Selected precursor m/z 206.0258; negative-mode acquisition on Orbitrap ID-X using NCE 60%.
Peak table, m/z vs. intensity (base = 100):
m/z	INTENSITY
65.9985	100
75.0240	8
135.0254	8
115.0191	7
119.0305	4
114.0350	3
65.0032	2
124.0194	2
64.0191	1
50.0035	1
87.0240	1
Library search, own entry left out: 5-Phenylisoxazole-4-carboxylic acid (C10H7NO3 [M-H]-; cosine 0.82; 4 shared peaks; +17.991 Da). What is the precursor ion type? [M-H]-. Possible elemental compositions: C10H6FNO3 (-0.5 ppm), C6H5N7S (+1.7 ppm), C5H9F4NOS (-4.9 ppm); 6 CHNOPSFCl formulas within 5 ppm. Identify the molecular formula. C10H6FNO3. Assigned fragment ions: 75.0240 C6H3-, 65.9985 C3NO-. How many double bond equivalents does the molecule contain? 8. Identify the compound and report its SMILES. O=C(O)c1cnoc1-c1ccccc1F.
